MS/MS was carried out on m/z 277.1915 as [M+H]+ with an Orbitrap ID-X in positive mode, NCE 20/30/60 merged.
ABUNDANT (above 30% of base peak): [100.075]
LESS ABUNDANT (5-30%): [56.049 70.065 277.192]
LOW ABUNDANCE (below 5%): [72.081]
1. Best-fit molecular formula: C16H24N2O2
2. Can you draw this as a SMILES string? CCc1c(C)[nH]c2c1C(=O)C(CN1CCOCC1)CC2
3. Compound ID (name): Molindone
